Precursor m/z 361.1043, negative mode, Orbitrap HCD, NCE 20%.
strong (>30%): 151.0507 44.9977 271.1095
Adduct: [M+HCOO]-
Candidate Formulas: C16H16N2O5 (+0.6 ppm), C9H22ClN4O4P (-2.0 ppm), C10H22Cl2N4O3 (-2.5 ppm), C12H20F3O4P (+3.1 ppm), C13H23ClF2O2S (-4.5 ppm); 30 CHNOPSFCl formulas within 5 ppm
Formula: C16H16N2O5
Fragments: 271.1095 C15H15N2O3-, 151.0507 C7H7N2O2-, 44.9977 CHO2-
Smiles: c1nc(OC)ccc1C(=O)NCc1ccc(OC)c(C(=O)O)c1
